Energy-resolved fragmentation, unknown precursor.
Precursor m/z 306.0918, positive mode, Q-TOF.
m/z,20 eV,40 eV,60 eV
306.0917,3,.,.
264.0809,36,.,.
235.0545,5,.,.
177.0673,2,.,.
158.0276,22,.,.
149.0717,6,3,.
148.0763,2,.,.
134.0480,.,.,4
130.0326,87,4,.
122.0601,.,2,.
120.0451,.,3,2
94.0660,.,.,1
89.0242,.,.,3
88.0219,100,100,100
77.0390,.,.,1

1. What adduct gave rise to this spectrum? [M+H]+
2. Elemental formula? C14H15N3O3S
3. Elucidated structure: COc1ccccc1-c1noc(C2CSCN2C(C)=O)n1
